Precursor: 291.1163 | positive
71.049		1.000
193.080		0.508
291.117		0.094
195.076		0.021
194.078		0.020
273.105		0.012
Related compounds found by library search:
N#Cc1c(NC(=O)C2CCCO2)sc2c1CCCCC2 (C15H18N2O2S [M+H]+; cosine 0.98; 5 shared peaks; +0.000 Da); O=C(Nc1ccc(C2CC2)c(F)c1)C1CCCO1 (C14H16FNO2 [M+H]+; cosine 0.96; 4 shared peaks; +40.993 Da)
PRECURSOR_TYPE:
[M+H]+
Formulas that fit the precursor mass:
C15H18N2O2S (+0.4 ppm), C7H20ClFN6OS (-0.6 ppm), C23H14 (-1.8 ppm), C12H16F2N2O4 (+4.2 ppm), C11H14N8S (+9.7 ppm); 37 CHNOPSFCl formulas within 10 ppm
Formula:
C15H18N2O2S
The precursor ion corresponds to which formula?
C15H19N2O2S+
Fragmentation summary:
193.080 C10H13N2S+, 71.049 C4H7O+
Substructures:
amide; nitrile; thiophene
Structure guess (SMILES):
CC1CCc2c(sc(NC(=O)C3CCCO3)c2C#N)C1
Which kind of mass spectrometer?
Bruker timsTOF Pro 2
CE:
20 eV
CCS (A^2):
167.5
